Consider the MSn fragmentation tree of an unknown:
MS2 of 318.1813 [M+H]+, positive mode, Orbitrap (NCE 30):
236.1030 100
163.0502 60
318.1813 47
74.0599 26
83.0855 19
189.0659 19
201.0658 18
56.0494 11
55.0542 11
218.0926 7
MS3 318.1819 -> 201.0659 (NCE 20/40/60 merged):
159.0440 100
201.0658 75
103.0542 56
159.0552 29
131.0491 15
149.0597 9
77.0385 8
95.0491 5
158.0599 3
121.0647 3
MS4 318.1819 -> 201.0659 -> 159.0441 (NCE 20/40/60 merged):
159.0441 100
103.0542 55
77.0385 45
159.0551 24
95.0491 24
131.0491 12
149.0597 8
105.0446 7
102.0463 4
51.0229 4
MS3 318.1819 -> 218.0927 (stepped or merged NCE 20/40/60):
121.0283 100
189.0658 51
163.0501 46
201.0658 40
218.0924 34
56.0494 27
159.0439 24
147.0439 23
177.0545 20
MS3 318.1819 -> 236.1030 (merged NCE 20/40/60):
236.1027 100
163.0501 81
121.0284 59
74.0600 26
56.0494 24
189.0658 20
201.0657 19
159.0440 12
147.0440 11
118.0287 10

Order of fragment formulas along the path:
C17H24N3O3+ -(C6H15NO)-> C11H9N2O2+ -(CH2N2)-> C10H7O2+
C17H24N3O3+ -(C6H12O)-> C11H12N3O2+
C17H24N3O3+ -(C6H10)-> C11H14N3O3+
Formula: C17H23N3O3
Smiles: OC(CNC1CCCCC1)COc1ccc(-c2nnco2)cc1
